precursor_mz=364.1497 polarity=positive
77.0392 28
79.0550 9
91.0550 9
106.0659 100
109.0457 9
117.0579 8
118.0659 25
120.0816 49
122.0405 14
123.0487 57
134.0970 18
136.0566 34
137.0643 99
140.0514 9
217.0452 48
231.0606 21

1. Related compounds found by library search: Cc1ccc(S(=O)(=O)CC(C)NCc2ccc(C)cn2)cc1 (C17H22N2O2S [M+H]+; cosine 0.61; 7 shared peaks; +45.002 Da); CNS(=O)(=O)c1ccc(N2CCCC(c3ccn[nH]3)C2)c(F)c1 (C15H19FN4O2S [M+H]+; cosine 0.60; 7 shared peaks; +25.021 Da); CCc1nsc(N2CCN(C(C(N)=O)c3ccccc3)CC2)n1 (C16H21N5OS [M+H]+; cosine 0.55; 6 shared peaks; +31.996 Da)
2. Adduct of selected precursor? [M+H]+
3. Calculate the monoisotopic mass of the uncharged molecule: 363.1417
4. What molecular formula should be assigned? C18H22FN3O2S
5. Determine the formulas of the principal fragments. 136.0566 C8H7FN+; 134.0970 C9H12N+; 122.0405 C7H5FN+; 117.0579 C8H7N+; 109.0457 C7H6F+
6. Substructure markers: 109.0457 = fluorobenzyl
7. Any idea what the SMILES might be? N(C)S(=O)(=O)c1ccc(N2CCCN(c3ccccc3)CC2)c(F)c1
8. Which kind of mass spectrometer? Bruker timsTOF Pro 2
9. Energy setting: 60 eV
10. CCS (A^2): 187.1
